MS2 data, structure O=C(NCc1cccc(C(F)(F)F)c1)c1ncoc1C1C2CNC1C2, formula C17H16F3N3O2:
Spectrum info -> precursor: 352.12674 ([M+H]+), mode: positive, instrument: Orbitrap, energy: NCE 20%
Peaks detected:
- intense, > 30 %: 352.12662
- moderate, 5–30 %: 312.11431	285.08511	177.06551	159.04142	152.08150	73.06451	68.04910
